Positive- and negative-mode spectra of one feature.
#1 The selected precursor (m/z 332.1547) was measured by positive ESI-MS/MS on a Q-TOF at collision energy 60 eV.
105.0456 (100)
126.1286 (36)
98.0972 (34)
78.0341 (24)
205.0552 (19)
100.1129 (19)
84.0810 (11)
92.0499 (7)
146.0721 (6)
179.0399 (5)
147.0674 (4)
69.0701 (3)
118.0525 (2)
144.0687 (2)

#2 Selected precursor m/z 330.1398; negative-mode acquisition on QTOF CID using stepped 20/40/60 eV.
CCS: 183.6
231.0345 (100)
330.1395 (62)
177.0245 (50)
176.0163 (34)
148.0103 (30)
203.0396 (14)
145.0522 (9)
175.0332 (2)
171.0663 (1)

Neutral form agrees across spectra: 331.1474 from 332.1547 as [M+H]+, 331.1471 from 330.1398 as [M-H]-.
formula	C16H21N5OS
fragments	from the [M-H]- precursor, 231.0345 C10H7N4OS-, 203.0396 C9H7N4S-, 177.0245 C7H5N4S-, 145.0522 C7H5N4-
smiles	C1CN(C(=O)C(C)Sc2n[nH]c(-c3ccccn3)n2)CCC1C
